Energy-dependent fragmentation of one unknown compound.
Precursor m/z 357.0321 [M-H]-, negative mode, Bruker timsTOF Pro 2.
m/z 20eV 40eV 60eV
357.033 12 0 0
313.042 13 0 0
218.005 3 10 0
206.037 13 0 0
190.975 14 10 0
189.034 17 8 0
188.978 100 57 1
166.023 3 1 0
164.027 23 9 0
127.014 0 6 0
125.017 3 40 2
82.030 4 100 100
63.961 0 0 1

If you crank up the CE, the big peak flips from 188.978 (C7H6ClO2S-) to 82.030 (C4H4NO-).
Question: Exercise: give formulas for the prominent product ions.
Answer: 313.042 C13H14ClN2O3S-; 189.034 C6H9N2O3S-; 188.978 C7H6ClO2S-; 125.017 C7H6Cl-; 82.030 C4H4NO-
Question: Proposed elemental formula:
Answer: C14H15ClN2O5S
Question: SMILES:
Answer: c1c(Cl)cc(C(=O)O)c(C)c1S(=O)(=O)N(C)Cc1cc(C)on1
